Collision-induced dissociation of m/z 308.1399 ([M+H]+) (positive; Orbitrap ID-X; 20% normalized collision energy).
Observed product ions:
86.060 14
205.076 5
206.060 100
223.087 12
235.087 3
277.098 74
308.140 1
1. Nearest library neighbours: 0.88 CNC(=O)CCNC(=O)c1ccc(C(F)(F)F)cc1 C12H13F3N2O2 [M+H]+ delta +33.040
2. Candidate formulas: C18H17N3O2 (+1.8 ppm), C15H18FN3O3 (-1.9 ppm), C10H18F5N3O2 (+2.3 ppm), C16H22NO3P (-3.6 ppm), C8H18FN9OS (-4.2 ppm); 19 CHNOPSFCl formulas within 5 ppm
3. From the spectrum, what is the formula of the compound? C18H17N3O2
4. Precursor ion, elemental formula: C18H18N3O2+
5. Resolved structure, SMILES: CNC(=O)CCNC(=O)c1ccccc1-c1ccccc1C#N
